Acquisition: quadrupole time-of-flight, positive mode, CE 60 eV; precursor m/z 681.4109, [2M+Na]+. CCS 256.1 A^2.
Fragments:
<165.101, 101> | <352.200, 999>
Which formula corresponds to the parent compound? C19H27N3O2
Predicted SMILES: C=CCCC(NC(=O)N1CCCN(C(C)=O)CC1)c1ccccc1
